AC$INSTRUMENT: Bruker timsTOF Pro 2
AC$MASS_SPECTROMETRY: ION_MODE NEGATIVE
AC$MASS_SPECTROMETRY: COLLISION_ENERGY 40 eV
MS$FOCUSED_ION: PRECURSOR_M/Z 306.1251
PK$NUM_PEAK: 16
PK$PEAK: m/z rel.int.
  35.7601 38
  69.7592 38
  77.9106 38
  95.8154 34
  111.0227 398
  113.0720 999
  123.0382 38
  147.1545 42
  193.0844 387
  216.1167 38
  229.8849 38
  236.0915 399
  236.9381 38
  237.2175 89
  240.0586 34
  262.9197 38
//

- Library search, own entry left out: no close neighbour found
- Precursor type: [M-H]-
- Candidate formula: C15H18FN3O3
- Major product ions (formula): 113.0720 C5H9N2O-; 111.0227 C9H3-
- Assigned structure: NC(=O)N1CCCC1C(=O)NC1CCOc2c(F)cccc21
